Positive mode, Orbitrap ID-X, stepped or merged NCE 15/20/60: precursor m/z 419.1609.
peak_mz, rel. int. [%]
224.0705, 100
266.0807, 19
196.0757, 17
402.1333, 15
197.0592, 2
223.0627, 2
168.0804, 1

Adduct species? [M+NH4]+. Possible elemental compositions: C17H25ClN3O4P (-0.1 ppm), C21H20FNO6 (-1.0 ppm), C24H19NO5 (+1.9 ppm), C14H17F2N7O5 (+2.9 ppm), C13H27N3O7S2 (-4.9 ppm); 71 CHNOPSFCl formulas within 5 ppm. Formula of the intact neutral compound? C24H19NO5. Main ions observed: 402.1333 C24H20NO5+, 266.0807 C16H12NO3+, 224.0705 C14H10NO2+, 196.0757 C13H10NO+. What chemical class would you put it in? Benzenoids > Phenol esters. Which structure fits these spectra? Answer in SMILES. O(C(C)=O)c1ccc(C2(c3ccc(OC(C)=O)cc3)C(=O)Nc3ccccc32)cc1. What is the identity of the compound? Oxyphenisatin acetate.
